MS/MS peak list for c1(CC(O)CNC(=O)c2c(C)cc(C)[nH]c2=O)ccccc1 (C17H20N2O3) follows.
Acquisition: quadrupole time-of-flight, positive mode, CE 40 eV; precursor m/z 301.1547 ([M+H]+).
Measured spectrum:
w, up to 5%:
91.0550 [C7H7+], 117.0707 [C9H9+]
m, 5 to 30%:
94.0657 [C6H8N+]
s, over 30%:
150.0559 [C8H8NO2+]
